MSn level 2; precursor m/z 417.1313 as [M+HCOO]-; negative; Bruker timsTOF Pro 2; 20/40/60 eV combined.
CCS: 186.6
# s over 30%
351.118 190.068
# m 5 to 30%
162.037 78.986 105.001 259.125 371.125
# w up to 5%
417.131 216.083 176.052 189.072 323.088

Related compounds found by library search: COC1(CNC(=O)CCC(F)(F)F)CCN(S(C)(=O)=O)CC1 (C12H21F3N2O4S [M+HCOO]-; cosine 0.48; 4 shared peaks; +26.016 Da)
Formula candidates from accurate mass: C12H17F5N6O2 (-0.6 ppm), C14H21ClF4N4O (-2.4 ppm), C17H22F2N2O3S (+3.2 ppm), C11H23F2N6O2PS (+5.9 ppm), C16H24N2O6S (-6.5 ppm); 105 CHNOPSFCl formulas within 10 ppm
Based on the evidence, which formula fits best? C17H22F2N2O3S
What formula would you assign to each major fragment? 371.125 C17H21F2N2O3S-, 351.118 C17H20FN2O3S-, 259.125 C15H16FN2O-, 216.083 C13H11FNO-, 162.037 C9H5FNO-, 105.001 C3H5O2S-, 78.986 CH3O2S-
Losses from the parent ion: CH2O2 (formic acid from the adduct) to 371.125
Predicted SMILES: O=C(NCCN1CCS(=O)(=O)CC1)C1(c2ccc(F)cc2F)CCC1
